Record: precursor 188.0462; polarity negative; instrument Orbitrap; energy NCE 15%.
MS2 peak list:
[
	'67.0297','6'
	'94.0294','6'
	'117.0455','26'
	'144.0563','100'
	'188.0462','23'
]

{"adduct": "[M-H]-", "precursor_ion": "C9H6N3O2-", "formula": "C9H7N3O2", "rdbe": "8", "smiles": "O=C(O)c1ccnc(-n2cccn2)c1"}
